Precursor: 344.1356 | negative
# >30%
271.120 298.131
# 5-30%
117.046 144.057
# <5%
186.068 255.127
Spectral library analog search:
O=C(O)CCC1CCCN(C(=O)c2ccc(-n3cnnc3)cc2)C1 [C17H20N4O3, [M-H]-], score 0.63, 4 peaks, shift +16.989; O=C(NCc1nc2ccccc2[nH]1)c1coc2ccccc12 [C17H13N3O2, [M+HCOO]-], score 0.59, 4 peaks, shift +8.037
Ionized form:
[M+HCOO]-
Best-fit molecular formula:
C15H17N5O2
Q: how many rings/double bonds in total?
10
Proposed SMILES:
NC(=O)C1CCCN(C(=O)c2ccc(-n3cnnc3)cc2)C1
Instrument:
Bruker timsTOF Pro 2
Which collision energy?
20/40/60 eV combined
CCS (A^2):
180.3
